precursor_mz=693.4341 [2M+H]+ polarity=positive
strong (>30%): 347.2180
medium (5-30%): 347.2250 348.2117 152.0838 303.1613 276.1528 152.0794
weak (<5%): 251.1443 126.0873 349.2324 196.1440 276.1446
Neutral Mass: 346.2117
Formula: C17H26N6O2
Groups: amide, tertiary amine, morpholine, imidazole, pyrazole
Smiles: CCN1CCOC(CNC(=O)Cc2nc[nH]c2C)C1c1ccnn1C
Name: N-{[(2S,3S)-4-ethyl-3-(1-methyl-1H-pyrazol-5-yl)morpholin-2-yl]methyl}-2-(5-methyl-1H-imidazol-4-yl)acetamide
Instrument: Bruker timsTOF Pro 2
Collision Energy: 40 eV
Ccs: 270.1
